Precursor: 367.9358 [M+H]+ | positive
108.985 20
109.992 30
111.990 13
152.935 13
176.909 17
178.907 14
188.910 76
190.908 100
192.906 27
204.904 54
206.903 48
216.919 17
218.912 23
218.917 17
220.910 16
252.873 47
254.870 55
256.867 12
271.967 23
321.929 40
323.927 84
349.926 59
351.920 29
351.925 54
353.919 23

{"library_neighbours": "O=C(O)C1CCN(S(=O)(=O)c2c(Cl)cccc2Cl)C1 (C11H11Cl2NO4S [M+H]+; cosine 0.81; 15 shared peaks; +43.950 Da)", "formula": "C11H11BrClNO4S", "precursor_ion": "C11H12BrClNO4S+", "neutral_losses": "H2O (water) to 349.926, CH2O2 (formic acid (or H2O + CO)) to 321.929", "smiles": "O=C(O)C1CCN(S(=O)(=O)c2ccc(Br)cc2Cl)C1", "instrument": "Bruker timsTOF Pro 2", "collision_energy": "stepped 20/40/60 eV", "ccs": "163.3"}
